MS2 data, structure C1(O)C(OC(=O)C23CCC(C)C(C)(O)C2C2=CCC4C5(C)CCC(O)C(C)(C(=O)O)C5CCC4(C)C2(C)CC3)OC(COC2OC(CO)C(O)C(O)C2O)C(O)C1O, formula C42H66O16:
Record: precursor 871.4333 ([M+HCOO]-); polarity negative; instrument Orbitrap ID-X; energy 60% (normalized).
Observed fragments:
437.3048 (34), 439.3191 (36), 483.3103 (100), 501.3199 (39)
